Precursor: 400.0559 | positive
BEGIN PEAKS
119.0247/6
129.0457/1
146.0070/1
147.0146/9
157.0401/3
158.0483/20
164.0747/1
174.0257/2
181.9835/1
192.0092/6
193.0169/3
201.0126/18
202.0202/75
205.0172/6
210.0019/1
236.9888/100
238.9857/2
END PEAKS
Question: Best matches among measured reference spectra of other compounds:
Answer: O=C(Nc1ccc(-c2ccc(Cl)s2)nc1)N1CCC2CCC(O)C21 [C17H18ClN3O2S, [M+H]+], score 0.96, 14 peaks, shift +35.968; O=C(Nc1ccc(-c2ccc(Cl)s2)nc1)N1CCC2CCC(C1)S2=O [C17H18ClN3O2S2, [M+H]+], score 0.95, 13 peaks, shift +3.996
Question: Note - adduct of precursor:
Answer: [M+H]+
Question: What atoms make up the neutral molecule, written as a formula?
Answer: C16H18ClN3O3S2
Question: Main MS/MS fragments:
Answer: 236.9888 C10H6ClN2OS+, 201.0126 C10H5N2OS+, 157.0401 C9H5N2O+, 119.0247 C6H3N2O+
Question: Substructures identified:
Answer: sulfone, urea, pyridine, pyrrolidine, thiophene, aryl chloride
Question: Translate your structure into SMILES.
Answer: CS(=O)(=O)CC1CCN(C(=O)Nc2ccc(-c3ccc(Cl)s3)nc2)C1
Question: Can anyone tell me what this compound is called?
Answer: N-[6-(5-chlorothiophen-2-yl)pyridin-3-yl]-3-(methanesulfonylmethyl)pyrrolidine-1-carboxamide
Question: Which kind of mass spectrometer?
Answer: Bruker timsTOF Pro 2
Question: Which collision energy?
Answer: 60 eV
Question: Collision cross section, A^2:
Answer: 195.7
